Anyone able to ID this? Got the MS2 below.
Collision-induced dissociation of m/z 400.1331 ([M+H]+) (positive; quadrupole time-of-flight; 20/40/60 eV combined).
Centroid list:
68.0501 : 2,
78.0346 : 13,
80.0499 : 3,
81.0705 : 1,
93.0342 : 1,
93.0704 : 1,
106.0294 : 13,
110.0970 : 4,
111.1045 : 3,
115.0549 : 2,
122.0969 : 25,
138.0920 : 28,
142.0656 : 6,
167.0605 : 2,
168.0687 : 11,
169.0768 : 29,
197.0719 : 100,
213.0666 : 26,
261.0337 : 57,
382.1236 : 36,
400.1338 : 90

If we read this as [M+H]+, the neutral should be 400.1331 - 1.0073 = 399.1258 Da.
Accurate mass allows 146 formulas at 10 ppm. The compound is C20H21N3O4S (+1.4 ppm, 12 rings plus double bonds).
Taking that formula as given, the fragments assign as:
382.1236 C20H20N3O3S+, loss of water (H2O)
197.0719 C12H9N2O+, loss of C8H13NO3S
169.0768 C11H9N2+, loss of C9H13NO4S
138.0920 C8H12NO+, loss of C12H10N2O3S
122.0969 C8H12N+, loss of C12H10N2O4S
We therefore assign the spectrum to O=C(Nc1ccc(S(=O)(=O)N2CC3CC4CC3C2C4O)cc1)c1ccccn1, a compound of formula C20H21N3O4S.
